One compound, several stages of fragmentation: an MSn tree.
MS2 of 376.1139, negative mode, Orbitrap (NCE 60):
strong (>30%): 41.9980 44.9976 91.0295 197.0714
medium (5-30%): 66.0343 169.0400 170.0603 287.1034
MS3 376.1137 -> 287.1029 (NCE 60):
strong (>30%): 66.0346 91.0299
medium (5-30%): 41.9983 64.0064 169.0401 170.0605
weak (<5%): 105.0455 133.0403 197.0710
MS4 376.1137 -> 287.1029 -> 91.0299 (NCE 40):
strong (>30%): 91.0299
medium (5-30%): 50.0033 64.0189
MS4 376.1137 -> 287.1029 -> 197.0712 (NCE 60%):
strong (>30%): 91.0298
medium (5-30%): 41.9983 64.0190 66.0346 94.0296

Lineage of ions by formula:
C17H18N3O7- -(C2H3NO3)-> C15H15N2O4- -(C10H12O4)-> C5H3N2-
ADDUCT: [M+HCOO]-
FORMULA: C16H17N3O5
SMILES: O=C(Nc1ccn(C2CC(O)C(CO)O2)c(=O)n1)c1ccccc1
NAME: N4-Benzoyl-2'-deoxycytidine
